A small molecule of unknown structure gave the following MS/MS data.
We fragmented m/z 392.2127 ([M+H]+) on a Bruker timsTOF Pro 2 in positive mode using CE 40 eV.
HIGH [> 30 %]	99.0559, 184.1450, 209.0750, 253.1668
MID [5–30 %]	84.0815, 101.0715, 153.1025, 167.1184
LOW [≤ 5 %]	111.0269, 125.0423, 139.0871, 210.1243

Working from [M+H]+: M = 392.2127 - 1.0073 = 391.2054 Da.
Formula: C19H29N5O2S, +3.1 ppm, RDBE 8 (one of 60 candidates at 10 ppm).
Peak-by-peak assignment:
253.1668 C12H21N4O2+, loss of C7H9NS
209.0750 C10H13N2OS+, loss of C9H17N3O
184.1450 C9H18N3O+, loss of C10H12N2OS
167.1184 C9H15N2O+, loss of C10H15N3OS
101.0715 C4H9N2O+, loss of C15H21N3OS
99.0559 C4H7N2O+, loss of C15H23N3OS
84.0815 C5H10N+, loss of C14H20N4O2S; tetrahydropyridinium (piperidine type)
Output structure O=C(NCCN1CCc2sccc2C1)N1CCC(N2CCCNC2=O)CC1, formula C19H29N5O2S.
